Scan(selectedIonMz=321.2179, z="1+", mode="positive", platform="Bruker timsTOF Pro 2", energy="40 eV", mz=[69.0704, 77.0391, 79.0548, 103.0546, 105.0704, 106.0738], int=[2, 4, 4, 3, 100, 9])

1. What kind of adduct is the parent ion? [M+H]+
2. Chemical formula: C18H28N2O3
3. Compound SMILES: c1(CN(CCO)C(=O)NC2CC(C)OC(C)C2)ccc(C)cc1
